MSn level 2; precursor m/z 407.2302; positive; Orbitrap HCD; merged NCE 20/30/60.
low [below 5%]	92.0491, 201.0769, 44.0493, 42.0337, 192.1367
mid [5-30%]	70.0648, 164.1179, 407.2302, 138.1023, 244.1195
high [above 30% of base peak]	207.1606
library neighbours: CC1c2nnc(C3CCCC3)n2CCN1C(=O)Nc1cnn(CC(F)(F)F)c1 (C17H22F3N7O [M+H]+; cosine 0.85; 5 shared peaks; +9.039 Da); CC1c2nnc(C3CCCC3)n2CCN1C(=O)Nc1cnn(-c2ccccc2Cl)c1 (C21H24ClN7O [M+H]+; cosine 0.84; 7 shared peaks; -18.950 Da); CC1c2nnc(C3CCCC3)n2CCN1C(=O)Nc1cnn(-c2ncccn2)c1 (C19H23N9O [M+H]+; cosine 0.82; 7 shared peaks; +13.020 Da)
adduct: [M+H]+
neutral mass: 406.2230
candidate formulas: C21H26N8O (-0.1 ppm), C22H40Cl2S (+0.4 ppm), C18H32F2N4O2S (+3.7 ppm); 32 CHNOPSFCl formulas within 5 ppm
formula: C21H26N8O
fragments: 244.1195 C12H14N5O+, 207.1606 C11H19N4+, 164.1179 C9H14N3+, 138.1023 C7H12N3+, 92.0491 C6H6N+, 70.0648 C4H8N+
rdbe: 13
smiles: n1c(NC(=O)N2CCn3c(C4CCCC4)nnc3C2C)ccn1Cc1ccncc1
